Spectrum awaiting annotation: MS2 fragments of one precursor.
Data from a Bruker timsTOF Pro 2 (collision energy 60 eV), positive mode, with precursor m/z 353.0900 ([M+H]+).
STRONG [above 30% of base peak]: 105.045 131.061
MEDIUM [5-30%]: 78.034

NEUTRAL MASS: 352.0816
PRECURSOR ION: C18H17N4S2+
FRAGMENTS: 131.061 C8H7N2+
FORMULA: C18H16N4S2
RDBE: 13
GROUPS: thioether; pyridine; thiophene; imidazole; pyrimidine
SMILES: c1ccn2cc(CSc3ncnc4sc5c(c34)CCCC5)nc2c1
